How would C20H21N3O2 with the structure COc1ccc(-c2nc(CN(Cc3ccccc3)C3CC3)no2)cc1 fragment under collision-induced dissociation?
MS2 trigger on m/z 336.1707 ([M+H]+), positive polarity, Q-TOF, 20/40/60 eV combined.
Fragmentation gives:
Large: m/z 91.055 [C7H7+], 160.113 [C11H14N+]
Medium: m/z 135.045
Small: m/z 336.171 [C20H22N3O2+]
CCS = 183.0
